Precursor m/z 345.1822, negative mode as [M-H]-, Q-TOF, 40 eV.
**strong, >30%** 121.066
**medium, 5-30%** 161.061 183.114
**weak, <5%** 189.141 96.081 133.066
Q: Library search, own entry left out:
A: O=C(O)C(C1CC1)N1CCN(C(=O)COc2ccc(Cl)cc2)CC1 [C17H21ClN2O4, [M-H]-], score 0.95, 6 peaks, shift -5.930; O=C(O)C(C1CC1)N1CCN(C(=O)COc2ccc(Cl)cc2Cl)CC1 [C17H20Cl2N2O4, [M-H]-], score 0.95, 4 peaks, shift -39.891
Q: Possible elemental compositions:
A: C19H26N2O4 (+0.6 ppm), C17H28F2N2OS (+1.3 ppm), C20H27FN2S (+4.6 ppm), C19H29ClF2O (+5.7 ppm), C15H22N8O2 (+8.4 ppm); 39 CHNOPSFCl formulas within 10 ppm
Q: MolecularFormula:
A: C19H26N2O4
Q: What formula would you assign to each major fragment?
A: 183.114 C9H15N2O2-, 161.061 C10H9O2-, 121.066 C8H9O-
Q: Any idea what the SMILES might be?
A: Cc1cc(C)cc(OCC(=O)N2CCN(C(C(=O)O)C3CC3)CC2)c1
